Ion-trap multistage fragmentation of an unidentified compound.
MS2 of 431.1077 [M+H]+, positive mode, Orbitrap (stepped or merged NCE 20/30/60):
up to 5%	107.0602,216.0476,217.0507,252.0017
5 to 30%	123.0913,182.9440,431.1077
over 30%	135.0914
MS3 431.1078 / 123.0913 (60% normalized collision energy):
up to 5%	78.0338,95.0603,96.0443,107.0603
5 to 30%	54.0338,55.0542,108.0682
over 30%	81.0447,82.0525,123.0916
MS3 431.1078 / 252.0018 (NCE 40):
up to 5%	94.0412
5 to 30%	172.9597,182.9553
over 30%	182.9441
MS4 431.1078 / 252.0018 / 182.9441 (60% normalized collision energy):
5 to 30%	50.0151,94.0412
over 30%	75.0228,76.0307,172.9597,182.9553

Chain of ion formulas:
C20H24BrN4O2+, minus C13H13BrN2O2 gives C7H11N2+
C20H24BrN4O2+, minus C9H13N3O gives C11H11BrNO+, minus C4H7N gives C7H4BrO+
Question: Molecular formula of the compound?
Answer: C20H23BrN4O2
Question: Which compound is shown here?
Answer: 1-(4-bromobenzoyl)-N-({5H,6H,7H,8H-imidazo[1,2-a]pyridin-3-yl}methyl)pyrrolidine-2-carboxamide
Question: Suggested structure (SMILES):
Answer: O=C(NCc1cnc2n1CCCC2)C1CCCN1C(=O)c1ccc(Br)cc1
